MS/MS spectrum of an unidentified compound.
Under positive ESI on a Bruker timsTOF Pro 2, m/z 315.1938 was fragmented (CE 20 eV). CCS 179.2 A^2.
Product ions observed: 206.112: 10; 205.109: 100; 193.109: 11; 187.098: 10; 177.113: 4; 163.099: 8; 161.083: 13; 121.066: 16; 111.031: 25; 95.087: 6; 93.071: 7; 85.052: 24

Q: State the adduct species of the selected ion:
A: [M+H]+
Q: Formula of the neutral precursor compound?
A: C16H22N6O
Q: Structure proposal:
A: C#CCCC1(CCC(=O)Nc2ncn(C3CCCCC3)n2)N=N1
